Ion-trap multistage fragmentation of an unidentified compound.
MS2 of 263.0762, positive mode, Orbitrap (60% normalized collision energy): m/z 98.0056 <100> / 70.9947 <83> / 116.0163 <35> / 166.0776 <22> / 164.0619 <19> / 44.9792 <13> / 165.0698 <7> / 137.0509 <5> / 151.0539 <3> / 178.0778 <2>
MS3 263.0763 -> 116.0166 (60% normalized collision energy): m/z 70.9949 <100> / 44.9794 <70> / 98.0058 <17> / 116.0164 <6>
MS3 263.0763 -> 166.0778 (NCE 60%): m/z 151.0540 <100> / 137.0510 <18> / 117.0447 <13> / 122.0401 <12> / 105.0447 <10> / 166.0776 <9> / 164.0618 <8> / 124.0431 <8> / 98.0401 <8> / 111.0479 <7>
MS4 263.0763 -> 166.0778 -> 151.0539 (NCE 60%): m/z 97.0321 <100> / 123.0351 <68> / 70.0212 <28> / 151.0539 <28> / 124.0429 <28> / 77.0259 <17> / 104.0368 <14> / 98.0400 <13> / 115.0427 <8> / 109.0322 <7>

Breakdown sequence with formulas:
C12H12FN4S+ -(C4H3NS)-> C8H9FN3+ -(CH3)-> C7H6FN3+
Adduct	[M+H]+
Formula	C12H11FN4S
Name	4-fluoro-1-methyl-N-[(1,3-thiazol-4-yl)methyl]-1H-1,3-benzodiazol-2-amine
Smiles	Cn1c(NCc2cscn2)nc2c(F)cccc21
